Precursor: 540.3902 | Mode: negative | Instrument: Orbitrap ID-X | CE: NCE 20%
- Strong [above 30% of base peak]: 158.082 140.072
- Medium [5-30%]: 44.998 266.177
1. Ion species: [M+HCOO]-
2. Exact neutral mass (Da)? 495.3924
3. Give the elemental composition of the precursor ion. C30H54NO7-
4. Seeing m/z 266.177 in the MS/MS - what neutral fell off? C15H30O4
5. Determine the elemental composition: C29H53NO5
6. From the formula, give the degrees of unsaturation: 4
7. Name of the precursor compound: orlistat
8. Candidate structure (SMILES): C(CCCCC)C1C(=O)OC1CC(CCCCCCCCCCC)OC(=O)C(CC(C)C)NC=O
